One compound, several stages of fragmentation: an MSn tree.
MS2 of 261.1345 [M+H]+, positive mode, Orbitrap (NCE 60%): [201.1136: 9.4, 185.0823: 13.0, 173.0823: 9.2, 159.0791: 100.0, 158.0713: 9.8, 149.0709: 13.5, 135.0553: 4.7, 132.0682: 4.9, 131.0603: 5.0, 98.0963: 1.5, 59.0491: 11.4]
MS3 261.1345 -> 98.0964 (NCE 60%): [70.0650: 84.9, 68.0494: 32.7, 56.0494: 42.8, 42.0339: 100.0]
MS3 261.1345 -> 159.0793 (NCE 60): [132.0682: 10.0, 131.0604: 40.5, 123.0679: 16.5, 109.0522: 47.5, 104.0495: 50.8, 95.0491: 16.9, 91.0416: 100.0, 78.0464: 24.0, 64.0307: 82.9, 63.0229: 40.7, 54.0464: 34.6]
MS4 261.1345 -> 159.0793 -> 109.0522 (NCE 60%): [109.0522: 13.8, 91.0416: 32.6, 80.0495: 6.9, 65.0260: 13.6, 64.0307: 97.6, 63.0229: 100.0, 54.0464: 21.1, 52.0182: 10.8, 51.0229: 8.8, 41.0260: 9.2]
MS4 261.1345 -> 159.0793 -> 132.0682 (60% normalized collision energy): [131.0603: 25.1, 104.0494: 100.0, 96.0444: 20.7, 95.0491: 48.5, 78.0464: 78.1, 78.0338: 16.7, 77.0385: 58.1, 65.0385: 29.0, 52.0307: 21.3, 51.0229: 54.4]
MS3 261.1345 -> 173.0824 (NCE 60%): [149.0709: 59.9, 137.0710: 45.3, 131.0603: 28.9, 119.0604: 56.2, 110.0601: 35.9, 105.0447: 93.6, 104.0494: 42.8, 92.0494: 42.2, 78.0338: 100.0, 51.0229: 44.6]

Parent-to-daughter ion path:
C13H17N4O2+ -(C4H8NO2)-> C9H9N3+ -(CHN)-> C8H8N2+
C13H17N4O2+ -(C4H8O2)-> C9H9N4+
Q: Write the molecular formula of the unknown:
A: C13H16N4O2
Q: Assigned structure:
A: c1c(CNC(=O)C(C)OC)ccnc1-n1ccnc1
